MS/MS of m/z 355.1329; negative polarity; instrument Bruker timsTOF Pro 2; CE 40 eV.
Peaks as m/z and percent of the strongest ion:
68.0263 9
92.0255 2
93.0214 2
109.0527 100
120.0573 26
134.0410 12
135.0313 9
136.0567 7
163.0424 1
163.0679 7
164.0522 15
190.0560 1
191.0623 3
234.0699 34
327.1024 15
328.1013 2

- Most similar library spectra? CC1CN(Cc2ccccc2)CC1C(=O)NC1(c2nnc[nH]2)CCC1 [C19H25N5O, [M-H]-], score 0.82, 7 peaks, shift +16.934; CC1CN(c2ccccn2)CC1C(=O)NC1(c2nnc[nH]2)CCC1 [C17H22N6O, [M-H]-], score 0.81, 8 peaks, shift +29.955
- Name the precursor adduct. [M-H]-
- What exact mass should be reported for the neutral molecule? 356.1397
- Possible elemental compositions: C17H17FN6O2 (+1.3 ppm), C13H22F2N2O7 (+1.9 ppm), C16H22ClFN4O2 (-3.8 ppm), C10H22F2N8S2 (+7.0 ppm); 77 CHNOPSFCl formulas within 10 ppm
- Elemental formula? C17H17FN6O2
- Product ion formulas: 327.1024 C15H12FN6O2-; 234.0699 C11H9FN3O2-; 68.0263 C2H2N3-
- What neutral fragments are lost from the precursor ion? C2H4 (ethylene) to 327.1024
- From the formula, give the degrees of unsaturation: 12
- List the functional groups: amide, benzene ring, pyrazole, aryl fluoride
- Deduced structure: Cc1cc(F)ccc1-n1cc(O)c(C(=O)NC2(c3nnc[nH]3)CCC2)n1
- Name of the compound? 1-(4-fluoro-2-methylphenyl)-4-hydroxy-N-[1-(4H-1,2,4-triazol-3-yl)cyclobutyl]-1H-pyrazole-3-carboxamide
